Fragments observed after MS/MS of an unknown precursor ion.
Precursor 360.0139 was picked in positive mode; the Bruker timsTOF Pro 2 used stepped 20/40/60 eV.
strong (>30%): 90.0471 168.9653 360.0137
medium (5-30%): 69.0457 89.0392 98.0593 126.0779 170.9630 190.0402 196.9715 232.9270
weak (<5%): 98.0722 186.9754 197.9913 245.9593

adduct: [M+H]+
formula: C11H14BrN5O2S
groups: sulfonamide, benzene ring, aryl bromide
smiles: Cc1ccc(Br)cc1S(=O)(=O)N(C)Cc1nnn(C)n1
name: 5-bromo-N,2-dimethyl-N-[(2-methyl-2H-1,2,3,4-tetrazol-5-yl)methyl]benzene-1-sulfonamide
